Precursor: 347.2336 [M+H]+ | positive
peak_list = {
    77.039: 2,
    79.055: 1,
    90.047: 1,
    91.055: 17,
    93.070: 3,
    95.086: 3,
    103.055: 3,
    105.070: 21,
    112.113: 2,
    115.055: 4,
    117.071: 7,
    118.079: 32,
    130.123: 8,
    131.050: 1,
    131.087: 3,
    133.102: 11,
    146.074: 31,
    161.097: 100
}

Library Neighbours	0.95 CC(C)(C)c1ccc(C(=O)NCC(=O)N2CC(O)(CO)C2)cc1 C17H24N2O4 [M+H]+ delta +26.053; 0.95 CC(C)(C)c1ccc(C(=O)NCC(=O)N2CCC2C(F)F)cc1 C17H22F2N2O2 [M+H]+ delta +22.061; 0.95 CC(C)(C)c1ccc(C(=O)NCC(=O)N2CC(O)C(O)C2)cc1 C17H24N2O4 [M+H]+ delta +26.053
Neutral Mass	346.2256
Formula	C20H30N2O3
Fragments	161.097 C11H13O+; 146.074 C10H10O+; 133.102 C10H13+; 118.079 C9H10+; 91.055 C7H7+
Groups	amide, alcohol, benzene ring, pyrrolidine
Smiles	c1cc(C(=O)NCC(=O)N2CCC(CO)C2CC)ccc1C(C)(C)C
Name	4-tert-butyl-N-{2-[2-ethyl-3-(hydroxymethyl)pyrrolidin-1-yl]-2-oxoethyl}benzamide
Instrument	Bruker timsTOF Pro 2
Collision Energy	60 eV
Ccs	197.2
